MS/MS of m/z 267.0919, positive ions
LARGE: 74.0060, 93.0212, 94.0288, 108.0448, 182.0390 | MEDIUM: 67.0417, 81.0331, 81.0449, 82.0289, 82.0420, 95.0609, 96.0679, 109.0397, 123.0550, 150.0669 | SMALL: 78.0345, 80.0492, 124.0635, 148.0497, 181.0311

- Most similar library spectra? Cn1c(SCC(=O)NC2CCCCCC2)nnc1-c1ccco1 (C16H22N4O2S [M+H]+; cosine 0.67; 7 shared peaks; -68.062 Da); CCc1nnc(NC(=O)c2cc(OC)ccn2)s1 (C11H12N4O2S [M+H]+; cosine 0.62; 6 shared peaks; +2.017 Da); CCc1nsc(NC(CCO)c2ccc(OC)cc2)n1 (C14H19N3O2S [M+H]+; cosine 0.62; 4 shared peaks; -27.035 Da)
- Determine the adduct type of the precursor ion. [M+H]+
- Candidate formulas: C9H8F2N8 (+2.3 ppm), C11H14N4O2S (+3.3 ppm), C9H16FN2O4P (+5.5 ppm), C10H18O6S (+8.3 ppm); 26 CHNOPSFCl formulas within 10 ppm
- Best-fit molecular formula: C11H14N4O2S
- Fragment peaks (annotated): 182.0390 C7H8N3OS+, 150.0669 C7H8N3O+, 74.0060 C2H4NS+
- Resolved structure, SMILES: CCC(Sc1nnc(-c2ccco2)n1C)C(N)=O
- Give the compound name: 2-{[5-(furan-2-yl)-4-methyl-4H-1,2,4-triazol-3-yl]sulfanyl}butanamide
- Instrument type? Bruker timsTOF Pro 2
- Energy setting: 60 eV
- CCS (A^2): 155.1
